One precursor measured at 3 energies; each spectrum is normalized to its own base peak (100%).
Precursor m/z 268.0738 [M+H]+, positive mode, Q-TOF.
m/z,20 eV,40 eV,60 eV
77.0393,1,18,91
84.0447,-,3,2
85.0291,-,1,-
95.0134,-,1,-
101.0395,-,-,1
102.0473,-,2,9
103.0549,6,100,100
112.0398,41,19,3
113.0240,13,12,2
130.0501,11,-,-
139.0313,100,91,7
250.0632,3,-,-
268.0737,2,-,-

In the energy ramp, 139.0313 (C8H8Cl+) starts as the base peak and 103.0549 (C8H7+) ends as it.
fragments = 139.0313 C8H8Cl+, 130.0501 C5H8NO3+, 113.0240 C5H5O3+, 112.0398 C5H6NO2+, 103.0549 C8H7+, 77.0393 C6H5+
formula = C13H14ClNO3
smiles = CC(NC(=O)C1CC1C(=O)O)c1ccccc1Cl
